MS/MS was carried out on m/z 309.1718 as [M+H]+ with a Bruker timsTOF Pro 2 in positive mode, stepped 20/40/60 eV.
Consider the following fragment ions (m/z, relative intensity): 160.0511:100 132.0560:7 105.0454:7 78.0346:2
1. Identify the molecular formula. C18H20N4O
2. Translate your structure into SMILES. CCc1ccc(NC(=O)c2cnn3ccc(C)nc23)cc1CC
